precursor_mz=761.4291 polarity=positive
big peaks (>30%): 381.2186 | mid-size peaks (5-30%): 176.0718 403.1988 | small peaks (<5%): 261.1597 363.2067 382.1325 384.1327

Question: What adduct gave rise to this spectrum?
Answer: [2M+H]+
Question: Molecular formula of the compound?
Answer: C23H28N2O3
Question: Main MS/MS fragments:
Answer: 381.2186 C23H29N2O3+; 176.0718 C10H10NO2+
Question: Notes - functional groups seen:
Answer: amide; alcohol; benzene ring; piperidine
Question: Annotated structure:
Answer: CC(=O)NCc1ccc(C(=O)N2CCCC(CO)(Cc3ccccc3)C2)cc1
Question: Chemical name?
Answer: N-({4-[3-benzyl-3-(hydroxymethyl)piperidine-1-carbonyl]phenyl}methyl)acetamide
Question: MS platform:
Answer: Bruker timsTOF Pro 2
Question: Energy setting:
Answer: 40 eV
Question: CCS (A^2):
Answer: 277.8
